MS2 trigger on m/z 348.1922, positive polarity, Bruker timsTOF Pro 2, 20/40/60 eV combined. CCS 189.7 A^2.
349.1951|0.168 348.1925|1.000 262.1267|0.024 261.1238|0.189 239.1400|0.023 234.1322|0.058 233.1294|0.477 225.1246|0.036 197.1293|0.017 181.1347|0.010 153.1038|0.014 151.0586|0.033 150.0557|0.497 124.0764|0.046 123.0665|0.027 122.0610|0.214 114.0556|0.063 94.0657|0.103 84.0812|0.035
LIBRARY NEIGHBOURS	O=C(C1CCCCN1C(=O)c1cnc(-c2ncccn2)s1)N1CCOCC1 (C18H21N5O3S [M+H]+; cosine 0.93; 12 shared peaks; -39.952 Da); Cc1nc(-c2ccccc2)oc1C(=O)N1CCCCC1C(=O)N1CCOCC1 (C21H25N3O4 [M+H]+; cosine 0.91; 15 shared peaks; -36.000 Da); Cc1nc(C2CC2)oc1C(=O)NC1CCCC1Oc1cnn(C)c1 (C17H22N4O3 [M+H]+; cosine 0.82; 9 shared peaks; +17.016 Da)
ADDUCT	[M+H]+
NEUTRAL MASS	347.1845
CANDIDATE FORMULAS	C18H25N3O4 (+1.2 ppm), C15H29ClF3NO2 (+3.0 ppm), C14H29F3NO3P (+3.5 ppm), C18H25F4NO (-6.6 ppm), C21H27ClFN (+9.6 ppm); 35 CHNOPSFCl formulas within 10 ppm
FORMULA	C18H25N3O4
DIAGNOSTIC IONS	84.0812 = tetrahydropyridinium (piperidine type)
RDBE	8
SMILES	Cc1nc(C2CC2)oc1C(=O)N1CCCCC1C(=O)N1CCOCC1
NAME	4-[1-(2-cyclopropyl-4-methyl-1,3-oxazole-5-carbonyl)piperidine-2-carbonyl]morpholine
